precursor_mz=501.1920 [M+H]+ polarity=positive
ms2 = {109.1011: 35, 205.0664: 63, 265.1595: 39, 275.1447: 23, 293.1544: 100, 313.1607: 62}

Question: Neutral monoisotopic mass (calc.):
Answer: 500.1844
Question: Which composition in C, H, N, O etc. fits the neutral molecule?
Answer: C25H31F3O5S
Question: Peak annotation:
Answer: 313.1607 C17H23F2O3+; 275.1447 C17H20FO2+; 265.1595 C16H22FO2+; 205.0664 C12H10FO2+; 109.1011 C8H13+
Question: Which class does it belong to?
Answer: Steroids and steroid derivatives / Steroid esters
Question: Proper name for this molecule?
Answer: Fluticasone propionate
Question: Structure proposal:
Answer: CCC(=O)OC1(C(=O)SCF)C(C)CC2C3CC(F)C4=CC(=O)C=CC4(C)C3(F)C(O)CC21C
Question: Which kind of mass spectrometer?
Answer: Orbitrap ID-X
Question: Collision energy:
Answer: 20% (normalized)
